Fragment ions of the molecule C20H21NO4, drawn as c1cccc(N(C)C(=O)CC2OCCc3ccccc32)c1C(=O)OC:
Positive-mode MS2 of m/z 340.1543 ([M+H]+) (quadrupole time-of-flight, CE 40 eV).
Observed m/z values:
intense at m/z 133.0654.
moderate at m/z 105.0704, 134.0616.
faint at m/z 79.0550, 91.0546, 103.0544, 115.0548, 129.0704.
CCS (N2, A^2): 174.7
